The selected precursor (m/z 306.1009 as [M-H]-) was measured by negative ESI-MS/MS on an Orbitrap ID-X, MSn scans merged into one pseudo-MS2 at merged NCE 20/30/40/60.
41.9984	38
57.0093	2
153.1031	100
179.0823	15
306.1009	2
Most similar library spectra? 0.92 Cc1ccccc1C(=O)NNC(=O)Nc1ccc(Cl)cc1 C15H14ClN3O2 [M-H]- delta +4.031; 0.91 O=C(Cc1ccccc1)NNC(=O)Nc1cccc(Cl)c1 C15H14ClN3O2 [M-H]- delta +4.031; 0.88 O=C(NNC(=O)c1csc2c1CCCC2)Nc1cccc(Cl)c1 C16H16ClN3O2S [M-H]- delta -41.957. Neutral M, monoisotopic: 307.1088. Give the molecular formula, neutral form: C15H18ClN3O2. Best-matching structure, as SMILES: c1cc(NC(=O)NNC(=O)C2C3CCCCC32)ccc1Cl. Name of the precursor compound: 2-(bicyclo[4.1.0]hept-7-ylcarbonyl)-N-(4-chlorophenyl)hydrazinecarboxamide.
